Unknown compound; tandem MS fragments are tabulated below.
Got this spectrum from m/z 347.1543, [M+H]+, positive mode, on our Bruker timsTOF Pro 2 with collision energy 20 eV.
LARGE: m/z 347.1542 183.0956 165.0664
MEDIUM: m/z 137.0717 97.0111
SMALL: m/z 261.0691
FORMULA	C17H22N4O2S
SMILES	Cc1nc(C)c(CC(=O)N2CCN(Cc3ccsc3)CC2)c(=O)[nH]1
